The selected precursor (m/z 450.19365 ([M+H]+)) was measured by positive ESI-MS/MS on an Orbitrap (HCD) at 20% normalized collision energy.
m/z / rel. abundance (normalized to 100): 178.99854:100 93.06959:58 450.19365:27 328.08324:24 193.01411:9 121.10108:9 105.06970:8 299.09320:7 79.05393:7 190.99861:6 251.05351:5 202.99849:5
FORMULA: C27H31NOS2
SMILES: CCN(CC=CC#CC(C)(C)C)Cc1cccc(OCc2cc(-c3ccsc3)cs2)c1
